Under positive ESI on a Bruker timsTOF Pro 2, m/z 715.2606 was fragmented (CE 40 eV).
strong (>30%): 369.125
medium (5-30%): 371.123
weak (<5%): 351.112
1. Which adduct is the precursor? [2M+Na]+
2. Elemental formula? C18H22N2O3S
